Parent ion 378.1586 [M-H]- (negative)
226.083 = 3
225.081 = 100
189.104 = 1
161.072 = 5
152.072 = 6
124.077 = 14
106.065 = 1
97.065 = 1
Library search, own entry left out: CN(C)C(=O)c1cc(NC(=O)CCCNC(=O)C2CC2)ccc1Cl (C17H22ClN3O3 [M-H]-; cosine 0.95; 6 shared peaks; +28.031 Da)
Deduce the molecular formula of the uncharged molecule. C19H26ClN3O3
Top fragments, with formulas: 225.081 C11H14ClN2O-; 152.072 C8H10NO2-; 124.077 C7H10NO-
Structure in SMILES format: O=C(CCCNC(=O)C1CC1)Nc1ccc(Cl)c(CN2CCOCC2)c1
Which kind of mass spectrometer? Bruker timsTOF Pro 2
Collision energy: 40 eV
Collision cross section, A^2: 208.0
